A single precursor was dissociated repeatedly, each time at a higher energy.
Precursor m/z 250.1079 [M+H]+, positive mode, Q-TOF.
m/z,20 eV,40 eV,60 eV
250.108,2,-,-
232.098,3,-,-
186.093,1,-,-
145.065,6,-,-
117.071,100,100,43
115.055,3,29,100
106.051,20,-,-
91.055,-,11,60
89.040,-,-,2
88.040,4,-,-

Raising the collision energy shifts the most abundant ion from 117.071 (C9H9+) to 115.055 (C9H7+).
Question: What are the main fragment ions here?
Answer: 117.071 C9H9+, 115.055 C9H7+, 106.051 C3H8NO3+, 91.055 C7H7+
Question: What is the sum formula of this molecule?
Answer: C13H15NO4
Question: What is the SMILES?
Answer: O=C(NC(CO)C(=O)O)C1Cc2ccccc2C1
